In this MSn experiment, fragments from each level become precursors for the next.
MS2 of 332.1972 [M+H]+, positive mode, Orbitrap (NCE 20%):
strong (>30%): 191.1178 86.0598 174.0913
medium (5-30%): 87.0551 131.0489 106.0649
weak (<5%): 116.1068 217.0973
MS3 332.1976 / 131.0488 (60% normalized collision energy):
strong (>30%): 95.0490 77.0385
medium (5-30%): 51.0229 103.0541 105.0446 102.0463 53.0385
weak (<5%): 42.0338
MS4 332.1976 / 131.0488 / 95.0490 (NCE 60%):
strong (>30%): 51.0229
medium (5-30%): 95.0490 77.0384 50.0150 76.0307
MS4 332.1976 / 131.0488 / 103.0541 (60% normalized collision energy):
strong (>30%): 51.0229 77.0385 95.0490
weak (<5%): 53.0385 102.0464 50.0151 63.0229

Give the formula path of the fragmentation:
C18H26N3O3+, minus C9H19N3O2 gives C9H7O+, minus C3 gives C6H7O+
C18H26N3O3+, minus C9H19N3O2 gives C9H7O+, minus CO gives C8H7+
Question: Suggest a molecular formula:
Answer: C18H25N3O3
Question: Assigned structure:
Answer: O=C1CC(c2ccccc2)N(C(=O)NC2CCC(O)CC2)CCN1
